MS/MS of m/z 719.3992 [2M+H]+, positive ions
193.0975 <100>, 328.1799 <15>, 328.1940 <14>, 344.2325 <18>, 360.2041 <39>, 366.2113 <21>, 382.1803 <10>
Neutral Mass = 359.1957
Formula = C18H25N5O3
Smiles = COC1(c2nccn2C)CN(C(=O)c2nn(C)c3c2CC(C)OC3C)C1
Instrument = Bruker timsTOF Pro 2
Collision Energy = 60 eV
Ccs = 260.9
